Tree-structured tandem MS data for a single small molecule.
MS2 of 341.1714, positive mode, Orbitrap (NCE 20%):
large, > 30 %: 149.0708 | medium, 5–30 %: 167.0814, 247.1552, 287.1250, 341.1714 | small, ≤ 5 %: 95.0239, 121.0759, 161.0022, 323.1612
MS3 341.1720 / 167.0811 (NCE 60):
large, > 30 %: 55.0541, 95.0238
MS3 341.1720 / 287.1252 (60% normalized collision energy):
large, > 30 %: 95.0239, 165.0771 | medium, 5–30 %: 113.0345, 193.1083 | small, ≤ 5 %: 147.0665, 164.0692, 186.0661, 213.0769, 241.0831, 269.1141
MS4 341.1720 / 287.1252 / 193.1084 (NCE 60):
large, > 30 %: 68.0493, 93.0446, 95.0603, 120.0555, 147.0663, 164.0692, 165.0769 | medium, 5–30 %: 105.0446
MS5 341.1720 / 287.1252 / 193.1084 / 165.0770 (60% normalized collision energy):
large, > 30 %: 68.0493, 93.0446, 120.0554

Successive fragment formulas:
C17H21N6O2+, minus C4H6 gives C13H15N6O2+, minus C4H2N2O gives C9H13N4O+, minus C2H4 gives C7H9N4O+
Ion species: [M+H]+. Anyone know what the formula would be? C17H20N6O2. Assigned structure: CCn1c(C)cc2[nH]nc(NC(=O)c3ccnn3C3CCC3)c2c1=O.
